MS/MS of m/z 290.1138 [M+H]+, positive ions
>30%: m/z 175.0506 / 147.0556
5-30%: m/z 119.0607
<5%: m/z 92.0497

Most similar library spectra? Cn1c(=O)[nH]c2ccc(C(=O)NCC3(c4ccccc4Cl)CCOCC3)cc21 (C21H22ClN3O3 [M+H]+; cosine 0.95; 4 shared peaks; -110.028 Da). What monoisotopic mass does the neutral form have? 289.1063. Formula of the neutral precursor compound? C14H15N3O4. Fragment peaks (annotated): 175.0506 C9H7N2O2+, 147.0556 C8H7N2O+, 119.0607 C7H7N2+. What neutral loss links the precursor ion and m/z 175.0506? C5H9NO2. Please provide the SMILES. Cn1c(=O)[nH]c2ccc(C(=O)N3CCCC3C(=O)O)cc21. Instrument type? Bruker timsTOF Pro 2. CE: 40 eV. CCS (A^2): 168.1.
